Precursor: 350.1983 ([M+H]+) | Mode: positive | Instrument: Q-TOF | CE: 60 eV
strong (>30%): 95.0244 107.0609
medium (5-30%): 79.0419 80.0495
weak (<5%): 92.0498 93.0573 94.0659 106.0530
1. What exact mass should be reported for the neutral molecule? 349.1903
2. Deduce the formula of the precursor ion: C20H24N5O+
3. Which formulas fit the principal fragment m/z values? 107.0609 C6H7N2+, 95.0244 C4H3N2O+, 94.0659 C6H8N+, 93.0573 C6H7N+, 80.0495 C5H6N+, 79.0419 C5H5N+
4. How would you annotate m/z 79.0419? C5H5N+
5. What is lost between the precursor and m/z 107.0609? C14H17N3O
6. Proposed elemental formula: C20H23N5O
7. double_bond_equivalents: 12
8. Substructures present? amide, pyridine, pyrazole
9. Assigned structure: CC(C)(C)n1cc(C(=O)N(Cc2ccncc2)Cc2cccnc2)cn1
